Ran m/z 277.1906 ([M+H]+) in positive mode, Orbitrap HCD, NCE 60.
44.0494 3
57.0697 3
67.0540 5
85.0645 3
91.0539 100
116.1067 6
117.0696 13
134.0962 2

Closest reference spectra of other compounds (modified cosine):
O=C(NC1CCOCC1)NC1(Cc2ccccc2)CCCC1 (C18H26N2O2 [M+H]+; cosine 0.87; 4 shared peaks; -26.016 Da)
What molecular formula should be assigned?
C16H24N2O2
Which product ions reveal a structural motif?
91.0539 = benzyl/tropylium, 57.0697 = butyl cation
Degree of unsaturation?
6
What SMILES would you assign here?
CN(C(=O)C(N)CCc1ccccc1)C1CCOCC1
